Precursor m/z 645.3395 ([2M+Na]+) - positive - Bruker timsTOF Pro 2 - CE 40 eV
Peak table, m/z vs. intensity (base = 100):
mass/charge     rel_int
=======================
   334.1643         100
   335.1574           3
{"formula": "C17H21N5O", "fragments": "334.1643 C17H21N5NaO+"}
